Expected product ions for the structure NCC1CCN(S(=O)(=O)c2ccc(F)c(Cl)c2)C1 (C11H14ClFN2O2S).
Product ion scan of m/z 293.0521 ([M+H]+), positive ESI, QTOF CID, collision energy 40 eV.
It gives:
Strong at m/z 128.991 192.953 156.997.
Medium at m/z 82.066.
Weak at m/z 108.985 83.073.
Collision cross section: 166.1
